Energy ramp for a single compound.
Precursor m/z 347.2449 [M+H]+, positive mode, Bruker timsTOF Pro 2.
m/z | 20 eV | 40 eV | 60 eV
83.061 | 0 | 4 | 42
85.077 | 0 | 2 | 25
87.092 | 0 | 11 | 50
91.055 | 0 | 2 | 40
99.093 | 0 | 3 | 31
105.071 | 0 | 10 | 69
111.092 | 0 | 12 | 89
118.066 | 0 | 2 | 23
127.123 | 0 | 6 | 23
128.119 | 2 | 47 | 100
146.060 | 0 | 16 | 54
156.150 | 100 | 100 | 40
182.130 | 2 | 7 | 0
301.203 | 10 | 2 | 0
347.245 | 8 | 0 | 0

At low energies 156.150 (C8H18N3+) dominates the spectrum; 128.119 (C6H14N3+) does so at high energies.
Fragments: 301.203 C17H25N4O+, 156.150 C8H18N3+, 146.060 C9H8NO+, 128.119 C6H14N3+, 127.123 C7H15N2+, 118.066 C8H8N+, 111.092 C6H11N2+, 105.071 C8H9+
Formula: C19H30N4O2
Smiles: CCOCc1ccccc1CNC(=O)N1CCN(C2CCNC2)CC1
